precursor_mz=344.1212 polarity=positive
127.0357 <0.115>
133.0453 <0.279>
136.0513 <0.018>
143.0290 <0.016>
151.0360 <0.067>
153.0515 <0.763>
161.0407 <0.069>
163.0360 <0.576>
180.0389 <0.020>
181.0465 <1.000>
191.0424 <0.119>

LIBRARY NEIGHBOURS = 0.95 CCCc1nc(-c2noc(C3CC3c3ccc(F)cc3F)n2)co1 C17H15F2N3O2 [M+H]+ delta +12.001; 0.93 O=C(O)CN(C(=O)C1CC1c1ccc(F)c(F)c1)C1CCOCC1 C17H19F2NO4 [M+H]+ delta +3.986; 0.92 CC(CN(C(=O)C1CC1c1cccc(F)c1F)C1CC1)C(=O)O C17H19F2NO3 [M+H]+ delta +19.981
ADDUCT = [M+H]+
CANDIDATE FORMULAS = C12H23ClFN3O3S (+1.9 ppm), C18H15F2N3O2 (+2.0 ppm), C10H20ClF2N7S (-5.3 ppm), C17H17N3O5 (-8.4 ppm); 72 CHNOPSFCl formulas within 10 ppm
FORMULA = C18H15F2N3O2
FRAGMENTS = 191.0424 C10H5F2N2+, 153.0515 C9H7F2+, 133.0453 C9H6F+
SMILES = Fc1ccc(C2CC2c2nc(-c3coc(C4CCC4)n3)no2)c(F)c1
INSTRUMENT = Bruker timsTOF Pro 2
COLLISION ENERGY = 40 eV
CCS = 187.7
